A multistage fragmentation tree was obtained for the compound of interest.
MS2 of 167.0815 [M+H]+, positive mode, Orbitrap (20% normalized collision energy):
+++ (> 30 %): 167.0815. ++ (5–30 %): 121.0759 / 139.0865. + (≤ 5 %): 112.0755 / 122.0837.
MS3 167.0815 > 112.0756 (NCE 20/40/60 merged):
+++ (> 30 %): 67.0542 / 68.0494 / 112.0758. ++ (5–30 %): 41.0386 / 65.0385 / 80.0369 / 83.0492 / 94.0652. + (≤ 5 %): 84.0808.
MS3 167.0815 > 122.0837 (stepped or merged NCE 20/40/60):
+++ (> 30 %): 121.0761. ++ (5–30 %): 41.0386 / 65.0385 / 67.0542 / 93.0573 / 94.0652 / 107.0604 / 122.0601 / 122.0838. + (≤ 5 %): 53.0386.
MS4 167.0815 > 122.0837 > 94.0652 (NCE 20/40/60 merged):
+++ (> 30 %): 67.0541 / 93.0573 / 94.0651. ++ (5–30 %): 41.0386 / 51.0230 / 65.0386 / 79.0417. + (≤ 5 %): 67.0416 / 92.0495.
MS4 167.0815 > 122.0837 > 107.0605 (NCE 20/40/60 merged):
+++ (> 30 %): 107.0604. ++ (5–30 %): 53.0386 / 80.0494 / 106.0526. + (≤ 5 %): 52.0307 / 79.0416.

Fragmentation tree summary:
C8H11N2O2+ -(C2HNO)-> C6H10NO+
C8H11N2O2+ -(CHO2)-> C7H10N2+ -(CH2N)-> C6H8N+
C8H11N2O2+ -(CHO2)-> C7H10N2+ -(CH3)-> C6H7N2+
FORMULA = C8H10N2O2
SMILES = CC(C)(C(=O)O)c1cncnc1
